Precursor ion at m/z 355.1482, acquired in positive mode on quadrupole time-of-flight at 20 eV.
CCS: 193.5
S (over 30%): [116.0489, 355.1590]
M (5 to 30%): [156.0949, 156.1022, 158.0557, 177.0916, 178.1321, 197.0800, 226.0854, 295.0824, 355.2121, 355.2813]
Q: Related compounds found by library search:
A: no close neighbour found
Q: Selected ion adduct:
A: [M+H]+
Q: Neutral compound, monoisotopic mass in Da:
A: 354.1402
Q: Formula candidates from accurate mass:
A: C20H22N2O2S (+2.0 ppm), C13H27N2O5PS (+8.7 ppm), C14H27O8P (-9.7 ppm); 78 CHNOPSFCl formulas within 10 ppm
Q: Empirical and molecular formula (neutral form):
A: C20H22N2O2S
Q: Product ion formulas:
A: 116.0489 C8H6N+
Q: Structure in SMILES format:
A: CC(C)c1cccc2c1CCN(S(=O)(=O)Cc1cccc(C#N)c1)C2
